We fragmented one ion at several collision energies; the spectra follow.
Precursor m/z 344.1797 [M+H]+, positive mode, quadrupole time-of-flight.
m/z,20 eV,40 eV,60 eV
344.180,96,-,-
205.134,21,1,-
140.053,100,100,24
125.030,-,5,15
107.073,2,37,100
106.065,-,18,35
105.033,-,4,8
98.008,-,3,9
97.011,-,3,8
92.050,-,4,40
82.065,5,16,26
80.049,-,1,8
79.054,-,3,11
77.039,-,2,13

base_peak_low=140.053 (C7H10NS+); base_peak_high=107.073 (C7H9N+)
1. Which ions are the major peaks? 205.134 C12H17N2O+; 140.053 C7H10NS+; 125.030 C6H7NS+; 107.073 C7H9N+; 106.065 C7H8N+; 92.050 C6H6N+; 82.065 C5H8N+; 79.054 C6H7+
2. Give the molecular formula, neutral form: C19H25N3OS
3. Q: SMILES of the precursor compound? CC(C)c1ncc(CN2CCC(NC(=O)c3ccccc3)CC2)s1
4. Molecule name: N-(1-{[2-(propan-2-yl)-1,3-thiazol-5-yl]methyl}piperidin-4-yl)benzamide
